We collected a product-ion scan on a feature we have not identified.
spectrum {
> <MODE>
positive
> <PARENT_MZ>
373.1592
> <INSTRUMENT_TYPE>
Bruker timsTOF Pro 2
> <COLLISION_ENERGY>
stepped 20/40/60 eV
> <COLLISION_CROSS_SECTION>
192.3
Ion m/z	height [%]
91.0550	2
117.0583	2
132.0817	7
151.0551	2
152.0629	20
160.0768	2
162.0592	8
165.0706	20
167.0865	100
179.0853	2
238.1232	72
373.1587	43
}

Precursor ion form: [M+H]+. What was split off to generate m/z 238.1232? C4H9NO2S. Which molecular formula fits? C20H24N2O3S. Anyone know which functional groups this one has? amide; tertiary amine; benzene ring. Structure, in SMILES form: c1ccc(C(C(=O)NCCN2CCS(=O)(=O)CC2)c2ccccc2)cc1.
